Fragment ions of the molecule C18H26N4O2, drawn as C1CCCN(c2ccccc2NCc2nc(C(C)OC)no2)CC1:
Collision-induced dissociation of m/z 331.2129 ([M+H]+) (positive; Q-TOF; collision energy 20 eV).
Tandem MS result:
98.097 2% C6H12N+
176.082 4% C9H10N3O+
187.123 4% C12H15N2+
188.130 2% C12H16N2+
201.139 72% C13H17N2+
203.155 50% C13H19N2+
216.162 3%
229.134 10%
244.146 2%
255.161 8% C15H19N4+
256.145 9% C15H18N3O+
271.156 2% C15H19N4O+
273.172 100% C15H21N4O+
299.187 3% C17H23N4O+
331.214 98% C18H27N4O2+
Ion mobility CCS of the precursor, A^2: 174.3
